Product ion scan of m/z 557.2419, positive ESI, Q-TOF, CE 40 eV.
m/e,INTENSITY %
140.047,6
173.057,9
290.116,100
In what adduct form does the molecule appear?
[2M+Na]+
Provide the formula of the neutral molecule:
C17H17NO2
What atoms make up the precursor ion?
C34H34N2NaO4+
Compound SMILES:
C1(OC(=O)c2ccc(CC)cc2)CCc2cccnc21
